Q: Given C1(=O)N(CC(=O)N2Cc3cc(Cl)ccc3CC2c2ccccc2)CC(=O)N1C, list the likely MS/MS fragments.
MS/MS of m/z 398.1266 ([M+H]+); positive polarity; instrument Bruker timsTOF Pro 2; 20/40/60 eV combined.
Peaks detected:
227.062:100 192.094:89 149.016:34 191.086:33 127.051:29 115.055:16 398.127:15 155.045:11 212.039:5 172.072:4 91.055:3
Collision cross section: 192.6
